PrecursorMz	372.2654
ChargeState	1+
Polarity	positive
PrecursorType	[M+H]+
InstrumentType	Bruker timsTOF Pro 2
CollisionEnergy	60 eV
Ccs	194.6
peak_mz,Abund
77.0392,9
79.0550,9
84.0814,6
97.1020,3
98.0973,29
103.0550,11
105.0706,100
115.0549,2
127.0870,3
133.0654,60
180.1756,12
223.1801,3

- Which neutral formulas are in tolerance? C14H35ClFN7O (+1.5 ppm), C22H33N3O2 (+2.3 ppm), C27H33N (-8.6 ppm); 22 CHNOPSFCl formulas within 10 ppm
- Provide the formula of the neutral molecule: C22H33N3O2
- Looking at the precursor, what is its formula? C22H34N3O2+
- Please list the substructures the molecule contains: tertiary amine; urea; benzene ring; piperidine
- What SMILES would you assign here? c12ccccc1C(NC(=O)NC1CCN(CC3CCCCC3)CC1)CCO2
